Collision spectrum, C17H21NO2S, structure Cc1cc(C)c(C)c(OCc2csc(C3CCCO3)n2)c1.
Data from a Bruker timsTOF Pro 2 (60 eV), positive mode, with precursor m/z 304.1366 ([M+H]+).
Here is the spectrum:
70.9958 5
71.0503 100
77.0399 4
98.0077 7
99.0138 4
113.0293 4
138.0382 6
150.0385 60
Ion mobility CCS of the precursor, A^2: 171.1
